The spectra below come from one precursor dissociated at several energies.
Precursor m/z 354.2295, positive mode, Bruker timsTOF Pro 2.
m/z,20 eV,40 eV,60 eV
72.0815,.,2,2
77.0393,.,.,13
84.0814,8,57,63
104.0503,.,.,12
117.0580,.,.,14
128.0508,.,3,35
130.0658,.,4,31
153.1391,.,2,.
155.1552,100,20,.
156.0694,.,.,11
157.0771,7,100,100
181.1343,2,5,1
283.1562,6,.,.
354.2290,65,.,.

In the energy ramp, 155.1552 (C9H19N2+) starts as the base peak and 157.0771 (C10H9N2+) ends as it.
{"adduct": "[M+H]+", "fragments": "157.0771 C10H9N2+, 156.0694 C10H8N2+, 155.1552 C9H19N2+, 128.0508 C9H6N+, 84.0814 C5H10N+, 77.0393 C6H5+", "formula": "C20H27N5O", "smiles": "O=C(NCc1cnn(-c2ccccc2)c1)N1CCCC1CN1CCCC1"}
